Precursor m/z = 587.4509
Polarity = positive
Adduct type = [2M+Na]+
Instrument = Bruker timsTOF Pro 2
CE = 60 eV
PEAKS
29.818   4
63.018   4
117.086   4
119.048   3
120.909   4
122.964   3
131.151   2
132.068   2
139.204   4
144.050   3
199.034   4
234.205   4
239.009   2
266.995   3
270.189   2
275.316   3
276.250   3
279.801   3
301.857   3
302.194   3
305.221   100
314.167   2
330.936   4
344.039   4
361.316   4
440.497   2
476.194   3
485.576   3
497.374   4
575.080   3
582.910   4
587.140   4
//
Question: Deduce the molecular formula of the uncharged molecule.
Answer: C16H30N2O2
Question: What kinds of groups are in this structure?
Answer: methoxy, urea, piperidine, pyrrolidine
Question: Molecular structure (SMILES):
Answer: COC1CCN(C(=O)N2CCCC2CC(C)(C)C)CC1
